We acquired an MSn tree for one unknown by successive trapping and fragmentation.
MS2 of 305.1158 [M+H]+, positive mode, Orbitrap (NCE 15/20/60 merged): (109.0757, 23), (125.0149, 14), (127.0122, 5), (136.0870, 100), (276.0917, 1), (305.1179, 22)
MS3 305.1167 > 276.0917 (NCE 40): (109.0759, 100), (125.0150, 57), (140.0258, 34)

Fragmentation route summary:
C15H18ClN4O+ -(CH3N)-> C14H15ClN3O+
{"formula": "C15H17ClN4O", "smiles": "Cn1ncc2c1CCNC2C(=O)NCc1ccc(Cl)cc1"}
